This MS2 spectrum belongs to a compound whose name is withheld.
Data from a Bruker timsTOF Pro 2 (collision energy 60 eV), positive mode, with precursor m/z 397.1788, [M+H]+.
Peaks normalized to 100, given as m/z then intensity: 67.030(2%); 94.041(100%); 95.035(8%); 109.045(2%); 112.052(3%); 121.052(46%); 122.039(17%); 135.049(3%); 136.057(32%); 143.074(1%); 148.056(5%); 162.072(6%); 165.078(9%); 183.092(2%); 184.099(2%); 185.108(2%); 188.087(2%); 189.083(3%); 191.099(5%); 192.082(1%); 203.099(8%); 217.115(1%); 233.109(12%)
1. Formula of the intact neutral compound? C20H21FN6O2
2. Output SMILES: Cc1nn(-c2ccccc2F)c(C)c1C1COCCN1C(=O)c1nccnc1N
